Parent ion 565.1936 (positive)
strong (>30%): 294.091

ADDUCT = [2M+Na]+
FORMULA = C13H15F2NO3
INSTRUMENT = Bruker timsTOF Pro 2
COLLISION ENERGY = 20 eV
CCS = 214.8
